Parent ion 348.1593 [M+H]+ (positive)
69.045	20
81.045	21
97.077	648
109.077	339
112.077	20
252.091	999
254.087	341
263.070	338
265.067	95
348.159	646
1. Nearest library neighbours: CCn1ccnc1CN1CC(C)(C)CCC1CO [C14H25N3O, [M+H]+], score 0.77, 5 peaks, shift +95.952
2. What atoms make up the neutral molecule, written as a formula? C17H22ClN5O
3. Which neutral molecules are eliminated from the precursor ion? C5H11N (piperidine) to 263.070
4. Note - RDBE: 9
5. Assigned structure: CCn1cc(CNc2ncc(C(=O)N3CCCCC3)cc2Cl)cn1
6. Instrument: Bruker timsTOF Pro 2
7. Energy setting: 20 eV
8. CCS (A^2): 193.7
